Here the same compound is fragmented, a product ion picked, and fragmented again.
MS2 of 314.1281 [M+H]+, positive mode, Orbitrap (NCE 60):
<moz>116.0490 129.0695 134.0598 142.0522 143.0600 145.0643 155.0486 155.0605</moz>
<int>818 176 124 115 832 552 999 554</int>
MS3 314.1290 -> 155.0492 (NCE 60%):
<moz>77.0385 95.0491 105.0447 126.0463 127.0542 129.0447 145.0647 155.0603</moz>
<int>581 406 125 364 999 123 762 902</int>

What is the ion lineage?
C20H16N3O+ -(C9H9N3)-> C11H7O+
FORMULA	C20H15N3O
NAME	N'-(1H-indol-3-ylmethylene)-1-naphthohydrazide
SMILES	c1(C(=O)NN=Cc2c[nH]c3ccccc23)cccc2ccccc12
